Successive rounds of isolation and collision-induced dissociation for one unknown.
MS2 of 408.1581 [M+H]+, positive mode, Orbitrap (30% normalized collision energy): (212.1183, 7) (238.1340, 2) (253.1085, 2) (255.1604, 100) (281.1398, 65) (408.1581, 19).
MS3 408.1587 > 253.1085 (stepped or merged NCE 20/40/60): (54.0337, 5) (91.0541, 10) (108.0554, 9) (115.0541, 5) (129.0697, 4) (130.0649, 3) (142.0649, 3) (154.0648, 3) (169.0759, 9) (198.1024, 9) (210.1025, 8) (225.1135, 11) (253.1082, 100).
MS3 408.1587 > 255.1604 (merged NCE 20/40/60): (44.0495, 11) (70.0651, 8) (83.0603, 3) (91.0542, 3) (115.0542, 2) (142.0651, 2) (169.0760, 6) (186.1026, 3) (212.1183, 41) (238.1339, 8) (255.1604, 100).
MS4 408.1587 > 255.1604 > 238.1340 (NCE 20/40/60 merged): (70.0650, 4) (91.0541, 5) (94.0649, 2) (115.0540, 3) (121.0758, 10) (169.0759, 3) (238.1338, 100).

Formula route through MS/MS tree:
C22H23ClN5O+ -(C8H10ClN)-> C14H13N4O+
C22H23ClN5O+ -(C7H4ClNO)-> C15H19N4+ -(H3N)-> C15H16N3+
1. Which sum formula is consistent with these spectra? C22H22ClN5O
2. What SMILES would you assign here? Cc1ccccc1-c1ccc(N2CCN(C(=O)Nc3ccccc3Cl)CC2)nn1
